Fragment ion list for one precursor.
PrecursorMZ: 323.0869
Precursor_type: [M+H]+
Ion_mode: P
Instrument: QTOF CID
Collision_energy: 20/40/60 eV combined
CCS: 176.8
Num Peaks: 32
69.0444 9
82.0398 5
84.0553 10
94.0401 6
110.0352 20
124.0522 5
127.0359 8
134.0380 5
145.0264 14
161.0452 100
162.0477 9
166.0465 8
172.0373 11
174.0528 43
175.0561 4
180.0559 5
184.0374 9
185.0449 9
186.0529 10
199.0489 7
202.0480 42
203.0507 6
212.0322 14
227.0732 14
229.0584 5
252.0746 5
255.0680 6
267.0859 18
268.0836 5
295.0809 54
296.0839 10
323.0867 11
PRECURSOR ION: C13H10F3N6O+
FRAGMENTS: 185.0449 C9H5N4O+; 145.0264 C7H4F3+; 110.0352 C4H4N3O+; 94.0401 C4H4N3+; 84.0553 C3H6N3+; 82.0398 C3H4N3+; 69.0444 C3H5N2+
FORMULA: C13H9F3N6O
SMILES: n1(-c2cccc(C(F)(F)F)c2)cc(C(=O)Nc2cc[nH]n2)nn1
